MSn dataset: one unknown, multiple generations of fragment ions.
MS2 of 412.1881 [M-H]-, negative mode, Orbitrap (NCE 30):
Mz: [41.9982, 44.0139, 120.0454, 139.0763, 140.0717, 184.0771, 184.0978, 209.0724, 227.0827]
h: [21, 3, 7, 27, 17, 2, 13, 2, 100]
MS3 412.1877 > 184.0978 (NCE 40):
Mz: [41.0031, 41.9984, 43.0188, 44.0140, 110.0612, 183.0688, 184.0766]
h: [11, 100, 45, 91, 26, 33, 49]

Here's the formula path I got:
C22H26N3O5- -(C13H12N2O2)-> C9H14NO3-
formula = C22H27N3O5
smiles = NC(=O)c1ccccc1Oc1ccc(NC(=O)NC(CCO)C2CCOCC2)cc1
